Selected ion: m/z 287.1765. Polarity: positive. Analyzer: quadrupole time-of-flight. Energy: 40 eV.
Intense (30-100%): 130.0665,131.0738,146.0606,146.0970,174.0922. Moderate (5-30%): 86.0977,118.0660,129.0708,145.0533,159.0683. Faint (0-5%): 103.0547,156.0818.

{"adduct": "[M+H]+", "formula": "C17H22N2O2", "smiles": "CCOc1cccc2[nH]cc(CC(=O)N3CC(CC)C3)c12"}
